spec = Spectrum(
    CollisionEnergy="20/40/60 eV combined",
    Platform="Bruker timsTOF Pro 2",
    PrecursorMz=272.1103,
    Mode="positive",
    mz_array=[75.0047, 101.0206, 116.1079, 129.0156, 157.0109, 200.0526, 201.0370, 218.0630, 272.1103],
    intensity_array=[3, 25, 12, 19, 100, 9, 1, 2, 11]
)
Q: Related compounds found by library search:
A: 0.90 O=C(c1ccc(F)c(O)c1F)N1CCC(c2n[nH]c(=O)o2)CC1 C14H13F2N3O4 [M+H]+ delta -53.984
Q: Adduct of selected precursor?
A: [M+H]+
Q: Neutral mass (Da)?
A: 271.1020
Q: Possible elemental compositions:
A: C13H15F2NO3 (+3.8 ppm), C7H18ClN5O4 (-6.3 ppm), C9H22NO4PS (+8.5 ppm); 23 CHNOPSFCl formulas within 10 ppm
Q: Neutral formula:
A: C13H15F2NO3
Q: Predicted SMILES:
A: Fc1cc(C(=O)N2CCOCCC2C)cc(F)c1O
